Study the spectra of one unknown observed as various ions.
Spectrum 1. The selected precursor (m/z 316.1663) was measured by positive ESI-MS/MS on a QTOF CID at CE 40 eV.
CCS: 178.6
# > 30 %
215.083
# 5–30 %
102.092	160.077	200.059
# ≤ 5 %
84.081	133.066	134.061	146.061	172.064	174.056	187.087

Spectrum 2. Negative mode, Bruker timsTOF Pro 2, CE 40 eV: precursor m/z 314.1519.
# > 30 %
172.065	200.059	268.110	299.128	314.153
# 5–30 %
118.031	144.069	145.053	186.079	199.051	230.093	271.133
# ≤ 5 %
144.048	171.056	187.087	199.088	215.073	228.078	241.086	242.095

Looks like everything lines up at 315.1590 from 316.1663 as [M+H]+; 315.1592 from 314.1519 as [M-H]- neutral.
From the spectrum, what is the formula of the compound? C17H21N3O3
Annotate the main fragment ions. from the [M-H]- precursor, 299.128 C16H17N3O3-, 268.110 C15H14N3O2-, 200.059 C11H8N2O2-, 199.051 C11H7N2O2-, 172.065 C10H8N2O-
Top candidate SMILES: O=C(c1nc(-c2cccc(OC)c2)[nH]c1C)N1CCC(CO)C1
